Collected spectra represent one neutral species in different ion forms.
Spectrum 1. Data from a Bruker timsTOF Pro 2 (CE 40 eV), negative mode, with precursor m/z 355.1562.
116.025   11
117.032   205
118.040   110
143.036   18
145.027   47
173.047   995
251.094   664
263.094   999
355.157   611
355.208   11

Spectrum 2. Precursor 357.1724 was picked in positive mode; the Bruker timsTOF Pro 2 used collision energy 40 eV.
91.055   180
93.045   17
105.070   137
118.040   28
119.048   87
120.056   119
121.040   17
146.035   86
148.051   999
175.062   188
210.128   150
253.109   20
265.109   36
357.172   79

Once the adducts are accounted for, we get 356.1635 from 355.1562 as [M-H]-, 356.1651 from 357.1724 as [M+H]+.
Q: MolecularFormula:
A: C22H20N4O
Q: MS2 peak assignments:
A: from the [M-H]- precursor, 263.094 C15H11N4O-; 251.094 C14H11N4O-; 173.047 C8H5N4O-; 145.027 C7H3N3O-; 118.040 C6H4N3-
Q: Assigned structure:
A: O=C(c1cnc2[nH]cnc2c1)N(CCc1ccccc1)Cc1ccccc1
